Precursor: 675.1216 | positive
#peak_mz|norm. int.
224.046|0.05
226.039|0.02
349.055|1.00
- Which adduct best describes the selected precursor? [2M+Na]+
- State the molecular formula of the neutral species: C10H13F3N4O3S
- Resolved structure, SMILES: CN(C)S(=O)(=O)c1ccc(NC(=O)NCC(F)(F)F)nc1
- Instrument: Bruker timsTOF Pro 2
- Energy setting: 40 eV
- CCS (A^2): 224.6
